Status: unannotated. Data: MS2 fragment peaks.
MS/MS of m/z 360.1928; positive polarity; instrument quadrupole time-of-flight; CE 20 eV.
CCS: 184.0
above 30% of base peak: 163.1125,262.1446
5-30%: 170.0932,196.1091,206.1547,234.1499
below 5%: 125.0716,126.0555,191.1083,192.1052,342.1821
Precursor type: [M+H]+. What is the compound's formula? C19H25N3O4. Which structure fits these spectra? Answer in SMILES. C(C)(C)c1cccc(OC(C)C(=O)N(C)CC(=O)Nc2cc(C)on2)c1.
